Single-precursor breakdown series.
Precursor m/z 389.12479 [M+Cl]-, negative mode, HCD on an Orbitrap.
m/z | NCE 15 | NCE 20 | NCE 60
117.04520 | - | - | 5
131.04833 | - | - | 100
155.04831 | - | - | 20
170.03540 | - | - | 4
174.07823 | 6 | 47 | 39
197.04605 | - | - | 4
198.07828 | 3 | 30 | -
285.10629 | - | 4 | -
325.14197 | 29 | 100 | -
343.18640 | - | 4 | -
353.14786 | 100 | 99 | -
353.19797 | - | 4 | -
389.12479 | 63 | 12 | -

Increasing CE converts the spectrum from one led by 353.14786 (C16H17N8O2-) to one led by 131.04833 (C7H5N3-).
{"fragments": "353.14786 C16H17N8O2-; 174.07823 C8H8N5-; 131.04833 C7H5N3-", "formula": "C16H18N8O2", "smiles": "Cn1nnnc1-c1cccc(NC(=O)c2cn(CC3(C)COC3)nn2)c1"}
